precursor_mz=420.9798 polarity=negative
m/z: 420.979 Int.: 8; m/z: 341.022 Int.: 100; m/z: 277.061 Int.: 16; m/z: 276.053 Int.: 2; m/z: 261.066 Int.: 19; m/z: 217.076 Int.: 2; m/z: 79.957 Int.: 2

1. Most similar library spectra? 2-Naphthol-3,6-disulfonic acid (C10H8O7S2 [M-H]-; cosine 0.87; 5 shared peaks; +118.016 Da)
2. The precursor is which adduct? [M-H]-
3. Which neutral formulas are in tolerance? C13H8F2N2O10S (+0.7 ppm), C24H7Cl2F3 (-1.5 ppm), C16H10N2O8S2 (-1.9 ppm), C20H2F4N4OS (-3.5 ppm), C9H13ClF5N2O5PS (-4.9 ppm); 146 CHNOPSFCl formulas within 5 ppm
4. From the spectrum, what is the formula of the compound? C16H10N2O8S2
5. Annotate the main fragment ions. 341.022 C16H9N2O5S-, 261.066 C16H9N2O2-
6. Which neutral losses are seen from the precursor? O3S (sulfur trioxide) to 341.022
7. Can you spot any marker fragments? 79.957 = SO3 radical anion
8. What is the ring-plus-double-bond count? 13
9. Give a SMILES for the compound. O=C1C(c2[nH]c3ccc(S(=O)(=O)O)cc3c2O)=Nc2ccc(S(=O)(=O)O)cc21
10. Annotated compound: Indigotindisulfonic acid
11. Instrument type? Orbitrap ID-X
12. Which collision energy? NCE 45
